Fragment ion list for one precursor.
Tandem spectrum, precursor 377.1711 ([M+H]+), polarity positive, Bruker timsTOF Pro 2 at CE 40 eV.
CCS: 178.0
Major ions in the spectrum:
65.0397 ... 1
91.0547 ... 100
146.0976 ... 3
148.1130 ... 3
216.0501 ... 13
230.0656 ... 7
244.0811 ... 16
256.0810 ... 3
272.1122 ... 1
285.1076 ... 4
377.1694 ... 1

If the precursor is [M+H]+, then M = 377.1711 - 1.0073 = 376.1638 Da.
98 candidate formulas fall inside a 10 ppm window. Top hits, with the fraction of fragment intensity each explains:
C15H21ClN10 -0.3 ppm, 100%
C19H24N2O6 +1.0 ppm, 100%
C18H19F3N6 +4.0 ppm, 100%
Coverage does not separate C18H19F3N6 from C15H21ClN10; the formula is C18H19F3N6 (+4.0 ppm, RDBE 11).
Interpretation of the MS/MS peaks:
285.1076 C11H12F3N6+, loss of toluene (C7H8)
244.0811 C9H9F3N5+, loss of C9H11N
230.0656 C8H7F3N5+, loss of C10H13N
216.0501 C7H5F3N5+, loss of C11H15N
91.0547 C7H7+, loss of C11H13F3N6; benzyl/tropylium
Fragment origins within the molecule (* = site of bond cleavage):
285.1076 *N1CCCN(c2nc(C(F)(F)F)nc3[nH]cnc23)CC1
91.0547 *Cc1ccccc1
Formula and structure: C18H19F3N6; FC(F)(F)c1nc(N2CCCN(Cc3ccccc3)CC2)c2nc[nH]c2n1
